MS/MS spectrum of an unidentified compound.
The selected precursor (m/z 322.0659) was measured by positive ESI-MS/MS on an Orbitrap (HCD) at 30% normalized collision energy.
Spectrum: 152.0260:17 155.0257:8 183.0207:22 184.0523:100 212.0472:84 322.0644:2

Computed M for [M+H]+: 322.0659 - 1.0073 = 321.0586
38 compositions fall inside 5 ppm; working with C16H16ClNO2S (-1.3 ppm; RDBE 9).
Identify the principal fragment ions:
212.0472 C10H11ClNO2+, loss of C6H6S
184.0523 C9H11ClNO+, loss of C7H6OS
183.0207 C9H8ClO2+, loss of C7H9NS
155.0257 C8H8ClO+, loss of C8H9NOS
152.0260 C8H7ClN+, loss of C8H10O2S
Fragmentation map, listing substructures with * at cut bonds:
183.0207 *C(C(=O)OC)c1ccccc1Cl
155.0257 *C(=O)C(*)c1ccccc1Cl
Correct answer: COC(=O)C(c1ccccc1Cl)N1CCc2ccsc2C1 with formula C16H16ClNO2S
